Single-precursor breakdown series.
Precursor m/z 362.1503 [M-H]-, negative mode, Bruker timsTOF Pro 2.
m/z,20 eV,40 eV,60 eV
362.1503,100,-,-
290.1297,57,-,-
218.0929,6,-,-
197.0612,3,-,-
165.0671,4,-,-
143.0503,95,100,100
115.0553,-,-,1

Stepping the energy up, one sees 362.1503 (C21H20N3O3-) lose its lead to 143.0503 (C10H7O-).
Question: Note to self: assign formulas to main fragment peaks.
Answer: 143.0503 C10H7O-
Question: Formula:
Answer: C21H21N3O3
Question: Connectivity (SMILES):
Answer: CC(Oc1cccc2ccccc12)C(=O)Nc1ccc(CNC(N)=O)cc1
Question: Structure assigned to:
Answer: N-{4-[(carbamoylamino)methyl]phenyl}-2-(naphthalen-1-yloxy)propanamide
